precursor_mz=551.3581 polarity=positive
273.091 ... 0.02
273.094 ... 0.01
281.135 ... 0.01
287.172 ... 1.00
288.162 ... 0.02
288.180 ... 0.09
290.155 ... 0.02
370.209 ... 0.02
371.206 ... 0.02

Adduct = [2M+Na]+
Formula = C15H24N2O2
Fragments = 287.172 C15H24N2NaO2+
Instrument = Bruker timsTOF Pro 2
Collision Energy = 60 eV
Ccs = 243.4
